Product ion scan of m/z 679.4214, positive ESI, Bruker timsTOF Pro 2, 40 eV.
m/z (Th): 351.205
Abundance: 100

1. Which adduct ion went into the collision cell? [2M+Na]+
2. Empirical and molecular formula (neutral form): C20H28N2O2
3. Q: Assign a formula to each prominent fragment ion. 351.205 C20H28N2NaO2+
